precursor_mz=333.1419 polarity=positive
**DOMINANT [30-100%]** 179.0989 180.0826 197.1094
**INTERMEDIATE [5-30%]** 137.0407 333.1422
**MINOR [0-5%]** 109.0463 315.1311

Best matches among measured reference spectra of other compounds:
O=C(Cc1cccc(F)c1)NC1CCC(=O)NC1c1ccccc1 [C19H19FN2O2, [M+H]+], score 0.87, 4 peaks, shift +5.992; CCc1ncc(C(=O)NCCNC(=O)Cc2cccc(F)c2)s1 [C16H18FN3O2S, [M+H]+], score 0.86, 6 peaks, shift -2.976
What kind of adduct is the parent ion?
[M+H]+
Possible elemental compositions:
C18H18F2N2O2 (+3.0 ppm), C10H23ClF2N6S (-4.6 ppm), C11H21N6O4P (-4.7 ppm), C13H16F4N6 (-7.9 ppm); 61 CHNOPSFCl formulas within 10 ppm
What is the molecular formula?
C18H18F2N2O2
Label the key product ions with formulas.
315.1311 C18H17F2N2O+
What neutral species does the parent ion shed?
H2O (water) to 315.1311
Substructures:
amide, benzene ring, aryl fluoride
Structure, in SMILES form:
Cc1cc(F)cc(C(=O)NCCNC(=O)Cc2ccc(F)cc2)c1
MS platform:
Bruker timsTOF Pro 2
CE:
20 eV
CCS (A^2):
184.7
